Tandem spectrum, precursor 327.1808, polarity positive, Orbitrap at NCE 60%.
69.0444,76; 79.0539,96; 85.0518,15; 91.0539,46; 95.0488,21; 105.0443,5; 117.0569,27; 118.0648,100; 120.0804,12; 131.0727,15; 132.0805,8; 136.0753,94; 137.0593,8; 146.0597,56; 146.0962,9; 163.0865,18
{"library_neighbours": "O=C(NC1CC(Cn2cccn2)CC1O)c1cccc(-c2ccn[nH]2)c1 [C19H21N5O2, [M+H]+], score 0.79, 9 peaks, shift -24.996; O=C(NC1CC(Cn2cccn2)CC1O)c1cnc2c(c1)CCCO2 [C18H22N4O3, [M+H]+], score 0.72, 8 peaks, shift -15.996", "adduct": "[M+H]+", "neutral_mass": "326.1743", "formula": "C18H22N4O2", "smiles": "O=C(NC1CC(Cn2cccn2)CC1O)c1ccnc2c1CCC2"}
